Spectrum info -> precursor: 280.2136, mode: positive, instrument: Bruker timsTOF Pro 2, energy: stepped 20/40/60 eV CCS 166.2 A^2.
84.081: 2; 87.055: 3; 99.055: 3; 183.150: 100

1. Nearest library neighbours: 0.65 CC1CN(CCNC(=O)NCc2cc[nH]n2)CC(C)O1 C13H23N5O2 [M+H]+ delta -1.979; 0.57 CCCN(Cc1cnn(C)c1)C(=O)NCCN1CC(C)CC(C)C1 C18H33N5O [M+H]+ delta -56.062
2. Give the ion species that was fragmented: [M+H]+
3. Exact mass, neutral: 279.2059
4. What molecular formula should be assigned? C14H25N5O
5. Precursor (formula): C14H26N5O+
6. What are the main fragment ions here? 183.150 C10H19N2O+; 87.055 C3H7N2O+
7. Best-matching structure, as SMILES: CCc1nncn1CCNC(=O)N1CCCC(C)CC1
8. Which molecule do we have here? N-[2-(3-ethyl-4H-1,2,4-triazol-4-yl)ethyl]-4-methylazepane-1-carboxamide
